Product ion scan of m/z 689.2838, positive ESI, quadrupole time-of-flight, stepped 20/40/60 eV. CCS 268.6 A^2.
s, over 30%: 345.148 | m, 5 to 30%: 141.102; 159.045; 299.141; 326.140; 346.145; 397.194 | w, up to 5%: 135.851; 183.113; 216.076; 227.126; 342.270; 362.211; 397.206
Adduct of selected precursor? [2M+H]+. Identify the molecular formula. C18H20N2O5. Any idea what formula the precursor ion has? C36H41N4O10+. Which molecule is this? (2S,5S)-1-(7-methyl-1-benzofuran-3-carbonyl)-5-(methylcarbamoyl)piperidine-2-carboxylic acid. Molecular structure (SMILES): c1(C)cccc2c(C(=O)N3CC(C(=O)NC)CCC3C(=O)O)coc12.
